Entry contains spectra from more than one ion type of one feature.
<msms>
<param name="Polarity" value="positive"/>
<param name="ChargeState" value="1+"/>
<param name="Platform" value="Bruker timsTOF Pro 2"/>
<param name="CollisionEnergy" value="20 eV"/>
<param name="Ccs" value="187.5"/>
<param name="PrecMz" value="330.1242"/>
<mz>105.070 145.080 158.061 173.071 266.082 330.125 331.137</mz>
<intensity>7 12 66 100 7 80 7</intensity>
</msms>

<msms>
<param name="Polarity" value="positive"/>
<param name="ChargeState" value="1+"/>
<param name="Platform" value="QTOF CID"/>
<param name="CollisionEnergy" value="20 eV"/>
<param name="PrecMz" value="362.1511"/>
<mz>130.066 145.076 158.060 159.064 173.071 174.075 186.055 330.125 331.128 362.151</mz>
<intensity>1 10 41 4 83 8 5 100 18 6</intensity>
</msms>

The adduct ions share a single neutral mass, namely 361.1431 from 330.1242 as [M+H-CH3OH]+; 361.1438 from 362.1511 as [M+H]+.
Elemental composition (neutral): C21H19N3O3
Top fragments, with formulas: from the [M+H-CH3OH]+ precursor, 173.071 C10H9N2O+; 158.061 C10H8NO+
Write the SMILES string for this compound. COCCN(C(=O)c1cc(-c2ccc(C)cc2)no1)c1ccc(C#N)cc1
